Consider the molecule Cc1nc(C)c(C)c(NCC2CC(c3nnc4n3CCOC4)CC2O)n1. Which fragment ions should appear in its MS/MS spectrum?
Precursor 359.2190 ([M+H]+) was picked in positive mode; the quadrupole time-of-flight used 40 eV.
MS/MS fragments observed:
204.114 100 C11H14N3O+
359.220 44 C18H27N6O2+
341.210 32 C18H25N6O+
150.104 29 C8H12N3+
138.104 19 C7H12N3+
160.088 11 C9H10N3+
126.067 8 C5H8N3O+
222.125 8 C11H16N3O2+
192.114 5 C10H14N3O+
216.150 5 C13H18N3+
106.066 3 C7H8N+
189.090 3
121.076 2 C7H9N2+
CCS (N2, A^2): 187.8
